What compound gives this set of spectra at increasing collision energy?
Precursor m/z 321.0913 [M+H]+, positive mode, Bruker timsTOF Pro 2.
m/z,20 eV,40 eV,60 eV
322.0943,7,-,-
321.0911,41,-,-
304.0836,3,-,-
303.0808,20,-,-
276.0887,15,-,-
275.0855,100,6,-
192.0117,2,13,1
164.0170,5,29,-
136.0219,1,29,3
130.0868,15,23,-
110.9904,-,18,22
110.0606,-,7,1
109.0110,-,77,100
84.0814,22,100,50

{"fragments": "303.0808 C15H15N2O3S+; 275.0855 C14H15N2O2S+; 192.0117 C9H6NO2S+; 164.0170 C8H6NOS+; 136.0219 C7H6NS+; 130.0868 C6H12NO2+; 84.0814 C5H10N+", "formula": "C15H16N2O4S", "smiles": "O=C(O)C1CCCCN1C(=O)Cc1coc(-c2cccs2)n1"}
